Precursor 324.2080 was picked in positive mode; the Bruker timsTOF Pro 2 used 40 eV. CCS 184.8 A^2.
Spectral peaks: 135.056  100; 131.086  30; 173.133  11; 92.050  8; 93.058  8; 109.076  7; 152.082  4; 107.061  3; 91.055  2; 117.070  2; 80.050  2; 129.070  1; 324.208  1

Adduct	[M+H]+
Neutral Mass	323.1998
Fragments	173.133 C13H17+; 135.056 C7H7N2O+; 131.086 C10H11+; 93.058 C6H7N+; 92.050 C6H6N+
Formula	C20H25N3O
Rdbe	10
Smiles	CC(C)c1ccc2c(c1)C(NC(=O)NCc1cccnc1)CCC2
Name	3-[(1R)-7-(propan-2-yl)-1,2,3,4-tetrahydronaphthalen-1-yl]-1-[(pyridin-3-yl)methyl]urea
